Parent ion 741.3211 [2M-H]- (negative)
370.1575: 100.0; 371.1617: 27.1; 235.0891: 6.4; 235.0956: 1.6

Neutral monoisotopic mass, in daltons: 371.1645
Determine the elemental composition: C20H22FN3O3
Q: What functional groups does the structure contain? amide, lactam, benzene ring, pyridine, aryl fluoride
2D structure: C(NC(=O)C1CC(=O)N(c2ccc(C)c(F)c2)C1)c1c(C)cc(C)[nH]c1=O
Instrument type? Bruker timsTOF Pro 2
Energy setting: 20 eV
CCS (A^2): 264.9
